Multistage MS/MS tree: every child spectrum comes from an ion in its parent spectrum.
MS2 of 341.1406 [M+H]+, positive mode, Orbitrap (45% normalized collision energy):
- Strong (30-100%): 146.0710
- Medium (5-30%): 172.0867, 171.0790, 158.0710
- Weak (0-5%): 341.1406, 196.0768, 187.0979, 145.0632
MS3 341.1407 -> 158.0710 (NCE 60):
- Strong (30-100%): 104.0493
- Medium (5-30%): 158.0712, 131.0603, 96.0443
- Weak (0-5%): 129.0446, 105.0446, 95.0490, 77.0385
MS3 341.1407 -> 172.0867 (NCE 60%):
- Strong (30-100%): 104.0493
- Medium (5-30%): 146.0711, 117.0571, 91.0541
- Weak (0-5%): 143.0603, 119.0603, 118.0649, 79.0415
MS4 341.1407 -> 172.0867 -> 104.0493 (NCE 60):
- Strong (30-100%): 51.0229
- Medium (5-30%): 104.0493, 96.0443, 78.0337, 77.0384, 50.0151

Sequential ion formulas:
C18H18FN4O2+ -(C9H10FNO2)-> C9H8N3+
C18H18FN4O2+ -(C8H8FNO2)-> C10H10N3+ -(C3H4N2)-> C7H6N+
Question: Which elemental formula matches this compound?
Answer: C18H17FN4O2
Question: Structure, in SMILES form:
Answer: O=C(COc1ccc(F)cc1)NCCn1cc(-c2ccncc2)cn1
